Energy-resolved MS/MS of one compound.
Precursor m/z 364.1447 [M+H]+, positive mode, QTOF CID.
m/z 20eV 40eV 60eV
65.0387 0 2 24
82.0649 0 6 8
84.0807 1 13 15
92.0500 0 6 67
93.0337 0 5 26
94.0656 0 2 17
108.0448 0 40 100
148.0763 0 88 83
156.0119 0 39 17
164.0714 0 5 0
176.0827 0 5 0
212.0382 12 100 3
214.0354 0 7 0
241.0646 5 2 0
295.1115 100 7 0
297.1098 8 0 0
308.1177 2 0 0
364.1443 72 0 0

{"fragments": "295.1115 C14H19N2O3S+, 212.0382 C9H10NO3S+, 156.0119 C6H6NO2S+, 148.0763 C9H10NO+, 94.0656 C6H8N+, 92.0500 C6H6N+, 84.0807 C5H10N+, 65.0387 C5H5+", "formula": "C16H21N5O3S", "smiles": "CCC(=O)Nc1ccc(S(=O)(=O)N2CCCC(n3cncn3)C2)cc1"}
